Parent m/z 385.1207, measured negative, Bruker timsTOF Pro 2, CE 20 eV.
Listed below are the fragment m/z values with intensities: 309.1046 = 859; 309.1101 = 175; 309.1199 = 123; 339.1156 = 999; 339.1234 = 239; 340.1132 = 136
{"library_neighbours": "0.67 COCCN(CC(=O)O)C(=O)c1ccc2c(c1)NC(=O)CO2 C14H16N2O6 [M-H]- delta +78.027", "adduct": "[M+HCOO]-", "formula": "C19H17FN2O3", "fragments": "339.1156 C19H16FN2O3-, 309.1046 C18H14FN2O2-", "neutral_losses": "CH2O2 (formic acid from the adduct) to 339.1156", "groups": "amide; alcohol; benzene ring; aryl fluoride", "smiles": "O=C(Cc1coc(-c2ccc(F)cc2)n1)NC(CO)c1ccccc1"}
